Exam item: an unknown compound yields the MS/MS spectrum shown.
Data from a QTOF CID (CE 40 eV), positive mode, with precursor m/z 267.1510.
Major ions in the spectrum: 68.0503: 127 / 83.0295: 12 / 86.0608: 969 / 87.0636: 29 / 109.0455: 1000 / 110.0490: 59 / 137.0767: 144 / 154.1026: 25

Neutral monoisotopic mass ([M+H]+): 267.1510 - 1.0073 = 266.1437 Da
Formula: C14H19FN2O2, +2.5 ppm, RDBE 6 (one of 12 candidates at 10 ppm).
Which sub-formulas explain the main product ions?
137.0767 C9H10F+, loss of C5H10N2O2
109.0455 C7H6F+, loss of C7H14N2O2; fluorobenzyl
86.0608 C4H8NO+, loss of C10H12FNO
68.0503 C4H6N+, loss of C10H14FNO2
Output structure CC(Cc1ccccc1F)NC(=O)C1CC(O)CN1, formula C14H19FN2O2.
